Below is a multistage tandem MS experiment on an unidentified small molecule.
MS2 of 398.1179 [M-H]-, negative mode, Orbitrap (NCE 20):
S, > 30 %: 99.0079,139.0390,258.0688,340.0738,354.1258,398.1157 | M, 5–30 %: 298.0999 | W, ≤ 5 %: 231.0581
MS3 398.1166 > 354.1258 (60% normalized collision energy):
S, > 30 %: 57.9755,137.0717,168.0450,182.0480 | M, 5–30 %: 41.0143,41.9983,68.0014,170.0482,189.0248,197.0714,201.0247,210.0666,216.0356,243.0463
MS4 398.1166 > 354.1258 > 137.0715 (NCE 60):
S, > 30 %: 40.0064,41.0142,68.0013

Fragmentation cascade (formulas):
C20H20N3O4S- -(CO2)-> C19H20N3O2S-
Formula: C20H21N3O4S
Smiles: COc1ccc2[nH]c(C)c(-c3csc(NC(=O)C4CC(=O)OC4(C)C)n3)c2c1
